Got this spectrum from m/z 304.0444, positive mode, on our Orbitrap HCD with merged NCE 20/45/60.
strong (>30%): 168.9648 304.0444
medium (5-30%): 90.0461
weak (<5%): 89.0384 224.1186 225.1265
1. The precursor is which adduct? [M+H]+
2. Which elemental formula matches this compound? C14H14BrN3
3. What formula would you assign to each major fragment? 225.1265 C14H15N3+, 224.1186 C14H14N3+, 168.9648 C7H6Br+, 90.0461 C7H6+
4. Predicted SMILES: Brc1ccc(CNc2cc(C3CC3)ncn2)cc1
5. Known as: N-[(4-bromophenyl)methyl]-6-cyclopropylpyrimidin-4-amine
